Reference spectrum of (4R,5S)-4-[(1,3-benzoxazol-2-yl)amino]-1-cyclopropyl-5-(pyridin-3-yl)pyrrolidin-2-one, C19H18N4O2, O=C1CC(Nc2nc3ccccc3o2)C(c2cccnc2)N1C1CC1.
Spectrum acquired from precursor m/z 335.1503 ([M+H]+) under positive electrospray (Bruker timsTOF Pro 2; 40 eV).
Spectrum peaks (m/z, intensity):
(91.055 18);
(117.058 23) <C8H7N+>;
(118.066 82) <C8H8N+>;
(135.056 40) <C7H7N2O+>;
(144.069 13) <C9H8N2+>;
(144.081 2) <C10H10N+>;
(145.077 37) <C9H9N2+>;
(156.081 3) <C11H10N+>;
(158.087 6);
(160.063 2) <C9H8N2O+>;
(173.072 4) <C10H9N2O+>;
(173.108 100) <C11H13N2+>;
(201.103 22) <C12H13N2O+>
